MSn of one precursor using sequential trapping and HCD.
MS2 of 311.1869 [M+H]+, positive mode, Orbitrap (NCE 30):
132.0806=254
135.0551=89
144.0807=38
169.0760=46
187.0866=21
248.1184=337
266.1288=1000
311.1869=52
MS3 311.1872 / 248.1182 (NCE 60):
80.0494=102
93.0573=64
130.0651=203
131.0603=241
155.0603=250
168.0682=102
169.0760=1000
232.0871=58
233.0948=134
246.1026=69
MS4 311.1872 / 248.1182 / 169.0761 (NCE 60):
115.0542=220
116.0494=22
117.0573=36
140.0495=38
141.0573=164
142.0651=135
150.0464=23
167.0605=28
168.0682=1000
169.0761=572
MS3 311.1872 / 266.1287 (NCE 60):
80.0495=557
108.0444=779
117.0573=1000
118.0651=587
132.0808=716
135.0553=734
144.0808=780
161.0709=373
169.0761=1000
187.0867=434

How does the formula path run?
C18H23N4O+, minus C2H9NO gives C16H14N3+, minus C5H5N gives C11H9N2+
C18H23N4O+, minus C2H7N gives C16H16N3O+
1. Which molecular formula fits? C18H22N4O
2. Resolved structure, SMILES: CN(C)C(=O)c1cccnc1N1CCC(c2ccccn2)CC1
